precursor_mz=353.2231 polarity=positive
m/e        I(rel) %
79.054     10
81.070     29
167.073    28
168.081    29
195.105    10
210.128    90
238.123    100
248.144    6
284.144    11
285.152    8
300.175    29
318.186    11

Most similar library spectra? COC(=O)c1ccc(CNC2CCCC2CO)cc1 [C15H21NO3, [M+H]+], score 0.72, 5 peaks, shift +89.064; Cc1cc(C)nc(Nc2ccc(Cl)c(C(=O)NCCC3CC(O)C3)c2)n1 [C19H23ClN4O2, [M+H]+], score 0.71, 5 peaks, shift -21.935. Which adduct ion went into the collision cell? [M+H]+. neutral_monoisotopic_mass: 352.2151. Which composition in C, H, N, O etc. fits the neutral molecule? C22H28N2O2. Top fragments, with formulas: 300.175 C22H22N+, 238.123 C16H16NO+, 210.128 C15H16N+. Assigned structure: CC(C)c1ccc(-c2ccc(NC3CCC(O)CC3)c(C(N)=O)c2)cc1. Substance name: Grp94 Inhibitor-1. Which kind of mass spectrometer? Orbitrap ID-X. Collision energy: 60% (normalized).
